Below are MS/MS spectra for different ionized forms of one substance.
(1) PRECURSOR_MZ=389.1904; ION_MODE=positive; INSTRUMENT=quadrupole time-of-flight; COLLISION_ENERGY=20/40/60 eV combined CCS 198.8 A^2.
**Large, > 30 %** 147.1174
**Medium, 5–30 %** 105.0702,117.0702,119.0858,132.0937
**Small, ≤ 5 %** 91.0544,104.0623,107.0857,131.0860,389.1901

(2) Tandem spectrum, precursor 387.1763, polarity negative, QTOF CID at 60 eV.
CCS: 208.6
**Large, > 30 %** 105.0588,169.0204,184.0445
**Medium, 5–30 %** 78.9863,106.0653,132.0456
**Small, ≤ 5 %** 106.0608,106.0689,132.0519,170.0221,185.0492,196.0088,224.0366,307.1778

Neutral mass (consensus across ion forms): 388.1831 from 389.1904 as [M+H]+; 388.1836 from 387.1763 as [M-H]-
Formula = C21H28N2O3S
Fragments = from the [M-H]- precursor, 184.0445 C8H10NO2S-, 169.0204 C7H7NO2S-, 132.0456 C8H6NO-, 105.0588 C7H7N-, 78.9863 CH3O2S-
Smiles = Cc1ccc(S(C)(=O)=O)cc1NC(=O)CNCc1ccc(C(C)(C)C)cc1
